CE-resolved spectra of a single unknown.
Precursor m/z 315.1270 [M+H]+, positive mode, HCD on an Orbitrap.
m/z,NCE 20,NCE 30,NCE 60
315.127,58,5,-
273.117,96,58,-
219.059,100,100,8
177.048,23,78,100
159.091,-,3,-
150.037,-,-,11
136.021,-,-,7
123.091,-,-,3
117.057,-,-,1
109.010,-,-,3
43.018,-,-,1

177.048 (C9H9N2S+) becomes the base peak at high energy, while 219.059 (C11H11N2OS+) holds that role at low energy.
{"fragments": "273.117 C14H17N4S+; 219.059 C11H11N2OS+; 177.048 C9H9N2S+", "formula": "C16H18N4OS", "smiles": "CC(=O)N(CCn1nc(C)cc1C)c1nc2ccccc2s1"}
